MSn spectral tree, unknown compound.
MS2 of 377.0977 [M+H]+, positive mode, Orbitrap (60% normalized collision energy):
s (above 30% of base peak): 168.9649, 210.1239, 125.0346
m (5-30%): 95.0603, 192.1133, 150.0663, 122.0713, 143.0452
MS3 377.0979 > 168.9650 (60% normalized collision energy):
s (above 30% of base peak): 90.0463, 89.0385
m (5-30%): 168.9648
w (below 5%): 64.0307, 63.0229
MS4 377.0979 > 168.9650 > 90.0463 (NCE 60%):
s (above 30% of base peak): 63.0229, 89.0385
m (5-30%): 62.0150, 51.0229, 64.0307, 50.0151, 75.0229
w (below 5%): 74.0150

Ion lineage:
C17H22BrN4O+ -(C10H16N4O)-> C7H6Br+ -(Br)-> C7H6+
1. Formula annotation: C17H21BrN4O
2. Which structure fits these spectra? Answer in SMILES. CCCN1CCn2cc(C(=O)NCc3ccc(Br)cc3)nc2C1
3. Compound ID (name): N-[(4-BROMOPHENYL)METHYL]-7-PROPYL-5H,6H,7H,8H-IMIDAZO[1,2-A]PYRAZINE-2-CARBOXAMIDE
